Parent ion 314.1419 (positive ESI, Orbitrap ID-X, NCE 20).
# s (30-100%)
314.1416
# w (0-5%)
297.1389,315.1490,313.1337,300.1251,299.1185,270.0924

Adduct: [M]+
Formula: C21H18N2O
Groups: lactam, aniline nitrogen, benzene ring
Smiles: c12ccccc1C(=Cc1ccc(N(C)C)c3ccccc13)C(=O)N2
Name: MAZ51
